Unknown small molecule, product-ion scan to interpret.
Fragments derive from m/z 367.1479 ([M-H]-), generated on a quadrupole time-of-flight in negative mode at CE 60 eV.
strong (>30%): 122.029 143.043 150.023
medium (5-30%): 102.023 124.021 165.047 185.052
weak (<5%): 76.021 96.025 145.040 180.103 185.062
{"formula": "C18H22F2N2O4", "smiles": "CC(=O)Nc1cc(NC(=O)CC2(C(=O)O)CCCCCC2)c(F)cc1F"}
